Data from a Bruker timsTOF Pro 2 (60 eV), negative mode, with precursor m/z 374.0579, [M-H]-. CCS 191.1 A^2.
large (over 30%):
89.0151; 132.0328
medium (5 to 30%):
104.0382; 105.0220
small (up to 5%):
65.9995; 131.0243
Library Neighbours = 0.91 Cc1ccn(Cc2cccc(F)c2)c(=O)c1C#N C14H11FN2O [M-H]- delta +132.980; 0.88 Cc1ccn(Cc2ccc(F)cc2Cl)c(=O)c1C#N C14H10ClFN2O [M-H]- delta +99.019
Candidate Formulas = C18H12F3N3OS (-0.4 ppm), C12H11F6N3O4 (-0.5 ppm), C23H12ClF2N (+6.8 ppm); 149 CHNOPSFCl formulas within 10 ppm
Formula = C18H12F3N3OS
Precursor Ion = C18H11F3N3OS-
Fragments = 132.0328 C7H4N2O-; 105.0220 C6H3NO-; 104.0382 C6H4N2-
Groups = nitrile, benzene ring, pyridine, thiazole, trifluoromethyl
Smiles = Cc1ccn(Cc2csc(-c3ccc(C(F)(F)F)cc3)n2)c(=O)c1C#N
